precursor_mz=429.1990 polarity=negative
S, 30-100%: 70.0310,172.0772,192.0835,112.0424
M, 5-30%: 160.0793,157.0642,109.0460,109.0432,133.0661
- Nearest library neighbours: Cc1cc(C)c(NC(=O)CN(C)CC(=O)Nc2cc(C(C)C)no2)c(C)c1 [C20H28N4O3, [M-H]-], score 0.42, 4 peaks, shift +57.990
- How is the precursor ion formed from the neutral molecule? [M-H]-
- Formula: C27H27FN2O2
- For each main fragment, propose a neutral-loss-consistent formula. 192.0835 C11H11FNO-; 172.0772 C11H10NO-; 157.0642 C11H9O-; 133.0661 C9H9O-; 109.0460 C7H6F-; 70.0310 C3H4NO-
- List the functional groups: amide, lactam, benzene ring, aryl fluoride
- Propose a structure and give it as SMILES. O=C(NCCc1ccc(F)cc1)C1CCC(=O)N(Cc2ccccc2)C1c1ccccc1
- Name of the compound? 1-benzyl-N-[2-(4-fluorophenyl)ethyl]-6-oxo-2-phenylpiperidine-3-carboxamide
- Instrument: Bruker timsTOF Pro 2
- Energy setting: 60 eV
- Collision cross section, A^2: 205.9
